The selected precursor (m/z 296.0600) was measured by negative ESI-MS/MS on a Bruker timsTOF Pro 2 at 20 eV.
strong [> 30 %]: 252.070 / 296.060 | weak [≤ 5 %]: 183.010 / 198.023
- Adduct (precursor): [M-H]-
- Which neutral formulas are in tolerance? C11H9F2N5O3 (-0.2 ppm), C13H15NO5S (+0.6 ppm), C9H17ClN3O4P (+9.3 ppm); 46 CHNOPSFCl formulas within 10 ppm
- Formula: C13H15NO5S
- Precursor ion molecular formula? C13H14NO5S-
- Determine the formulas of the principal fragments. 252.070 C12H14NO3S-; 198.023 C8H8NO3S-
- What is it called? 1-(2,3-dihydro-1-benzofuran-5-sulfonyl)pyrrolidine-3-carboxylic acid
- SMILES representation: O=C(O)C1CCN(S(=O)(=O)c2ccc3c(c2)CCO3)C1
